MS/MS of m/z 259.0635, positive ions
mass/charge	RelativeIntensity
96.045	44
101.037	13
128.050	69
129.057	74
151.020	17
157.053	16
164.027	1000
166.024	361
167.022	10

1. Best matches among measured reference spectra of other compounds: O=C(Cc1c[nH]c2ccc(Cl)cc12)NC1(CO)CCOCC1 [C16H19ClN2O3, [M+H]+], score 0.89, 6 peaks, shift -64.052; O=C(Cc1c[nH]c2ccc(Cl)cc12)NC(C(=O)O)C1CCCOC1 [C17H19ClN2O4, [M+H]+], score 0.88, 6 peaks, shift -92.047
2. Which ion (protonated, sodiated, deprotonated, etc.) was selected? [M+H-CH3OH]+
3. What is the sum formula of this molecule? C15H15ClN2O2
4. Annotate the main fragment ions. 164.027 C9H7ClN+, 129.057 C9H7N+, 128.050 C9H6N+, 96.045 C5H6NO+
5. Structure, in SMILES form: N(C(=O)Cc1c[nH]c2cccc(Cl)c12)C(C#C)COC
6. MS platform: Bruker timsTOF Pro 2
7. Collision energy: 40 eV
8. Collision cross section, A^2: 152.5
